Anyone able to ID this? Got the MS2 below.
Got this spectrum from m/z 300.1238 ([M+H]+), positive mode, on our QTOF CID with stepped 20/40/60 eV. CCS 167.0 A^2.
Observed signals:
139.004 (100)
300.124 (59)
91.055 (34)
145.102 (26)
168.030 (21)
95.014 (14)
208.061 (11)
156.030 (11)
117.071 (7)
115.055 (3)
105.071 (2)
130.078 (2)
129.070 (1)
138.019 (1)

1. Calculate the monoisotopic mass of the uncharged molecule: 299.1158
2. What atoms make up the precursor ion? C17H18NO4+
3. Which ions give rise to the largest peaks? 208.061 C10H10NO4+; 168.030 C7H6NO4+; 156.030 C6H6NO4+; 145.102 C11H13+; 139.004 C6H3O4+; 117.071 C9H9+; 95.014 C5H3O2+; 91.055 C7H7+
4. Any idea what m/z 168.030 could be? C7H6NO4+
5. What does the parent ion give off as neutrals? C7H8 (toluene) to 208.061
6. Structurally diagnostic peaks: 91.055 = benzyl/tropylium
7. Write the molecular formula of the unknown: C17H17NO4
8. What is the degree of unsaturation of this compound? 10
9. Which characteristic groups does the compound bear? carboxylic acid; amide; benzene ring; pyrrolidine; furan
10. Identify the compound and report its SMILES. O=C(O)c1ccc(C(=O)N2CCCC2Cc2ccccc2)o1
